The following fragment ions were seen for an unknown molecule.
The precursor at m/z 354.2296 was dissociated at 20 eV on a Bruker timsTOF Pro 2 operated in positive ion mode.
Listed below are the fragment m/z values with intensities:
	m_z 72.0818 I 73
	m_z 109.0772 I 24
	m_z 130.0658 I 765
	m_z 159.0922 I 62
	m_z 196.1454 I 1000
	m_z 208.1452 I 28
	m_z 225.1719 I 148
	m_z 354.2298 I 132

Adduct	[M+H]+
Formula	C20H27N5O
Smiles	CCN1CCOC(CNCc2cccc3[nH]ccc23)C1c1cnn(C)c1
